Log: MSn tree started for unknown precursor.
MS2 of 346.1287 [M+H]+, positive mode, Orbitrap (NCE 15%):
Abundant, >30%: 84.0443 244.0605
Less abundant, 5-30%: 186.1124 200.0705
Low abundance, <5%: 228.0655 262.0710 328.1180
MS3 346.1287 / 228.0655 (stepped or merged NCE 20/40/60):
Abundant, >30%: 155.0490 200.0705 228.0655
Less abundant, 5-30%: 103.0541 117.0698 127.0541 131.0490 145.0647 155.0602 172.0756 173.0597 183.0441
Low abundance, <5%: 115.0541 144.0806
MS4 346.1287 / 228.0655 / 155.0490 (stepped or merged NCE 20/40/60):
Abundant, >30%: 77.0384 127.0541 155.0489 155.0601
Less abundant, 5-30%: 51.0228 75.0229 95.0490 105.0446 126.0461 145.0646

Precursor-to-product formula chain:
C18H20NO6+, minus C5H10O3 gives C13H10NO3+, minus C2H3NO2 gives C11H7O+
Predicted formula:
C18H19NO6
Translate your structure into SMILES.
CC1=C(C(=O)OCC2CCCO2)C2(O)C(=O)c3ccccc3C2(O)N1
